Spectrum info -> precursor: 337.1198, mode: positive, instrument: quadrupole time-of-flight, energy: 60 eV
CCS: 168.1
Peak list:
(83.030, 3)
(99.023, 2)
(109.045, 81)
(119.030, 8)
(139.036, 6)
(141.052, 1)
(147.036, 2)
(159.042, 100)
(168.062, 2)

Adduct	[M+H]+
Formula	C14H19F3N2O2S
Groups	tertiary amine, sulfonamide, benzene ring, pyrrolidine, trifluoromethyl
Smiles	CCNS(=O)(=O)C1CCN(Cc2ccccc2C(F)(F)F)C1
Name	N-ethyl-1-{[2-(trifluoromethyl)phenyl]methyl}pyrrolidine-3-sulfonamide
